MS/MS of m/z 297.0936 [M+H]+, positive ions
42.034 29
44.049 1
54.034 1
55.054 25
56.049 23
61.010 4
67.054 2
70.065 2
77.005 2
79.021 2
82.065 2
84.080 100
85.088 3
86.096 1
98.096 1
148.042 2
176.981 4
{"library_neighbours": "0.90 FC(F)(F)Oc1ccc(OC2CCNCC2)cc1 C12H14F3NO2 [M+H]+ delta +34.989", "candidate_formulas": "C7H16ClF3N4O3 (+0.1 ppm), C13H17ClN4S (+0.3 ppm), C10H20N2O4S2 (-0.4 ppm), C6H16F3N4O4P (+0.7 ppm); 23 CHNOPSFCl formulas within 5 ppm", "formula": "C10H20N2O4S2", "smiles": "CCS(=O)(=O)C1CN(S(=O)(=O)N2CCCCC2)C1", "instrument": "Orbitrap ID-X", "collision_energy": "NCE 60"}
